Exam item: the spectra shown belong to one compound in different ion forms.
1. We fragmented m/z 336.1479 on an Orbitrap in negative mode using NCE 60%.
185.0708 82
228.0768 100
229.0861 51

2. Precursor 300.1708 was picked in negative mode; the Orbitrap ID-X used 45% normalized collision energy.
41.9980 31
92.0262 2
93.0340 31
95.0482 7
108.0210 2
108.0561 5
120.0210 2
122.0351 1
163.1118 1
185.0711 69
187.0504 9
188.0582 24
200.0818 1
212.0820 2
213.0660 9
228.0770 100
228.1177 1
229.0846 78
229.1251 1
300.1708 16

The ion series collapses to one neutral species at 301.1785 from 336.1479 as [M+Cl]-, 301.1781 from 300.1708 as [M-H]-.
Q: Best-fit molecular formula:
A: C17H23N3O2
Q: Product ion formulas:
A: from the [M+Cl]- precursor, 229.0861 C12H11N3O2-, 228.0768 C12H10N3O2-
Q: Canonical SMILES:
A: CCCCCOc1ccc(C(=O)Nc2cc(C)nn2C)cc1
